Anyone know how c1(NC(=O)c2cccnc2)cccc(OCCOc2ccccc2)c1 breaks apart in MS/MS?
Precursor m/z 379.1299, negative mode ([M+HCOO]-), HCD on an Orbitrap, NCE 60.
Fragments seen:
93.0339:36 134.0241:100 169.0523:5 183.0555:5 211.0504:64 212.0582:20 239.0819:5 333.1236:5
